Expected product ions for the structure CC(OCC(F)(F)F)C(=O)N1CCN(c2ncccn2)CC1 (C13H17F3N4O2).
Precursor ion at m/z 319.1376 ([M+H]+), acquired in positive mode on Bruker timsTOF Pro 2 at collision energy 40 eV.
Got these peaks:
80.049	2	C5H6N+
83.011	4	C2H2F3+
95.061	3	C5H7N2+
96.056	8	C4H6N3+
98.060	2	C5H8NO+
108.056	3	C5H6N3+
120.056	3
122.072	95
127.037	100	C4H6F3O+
146.072	5
148.087	48	C8H10N3+
162.091	4
163.098	14
165.114	11	C8H13N4+
191.130	9
198.074	5	C7H11F3NO2+
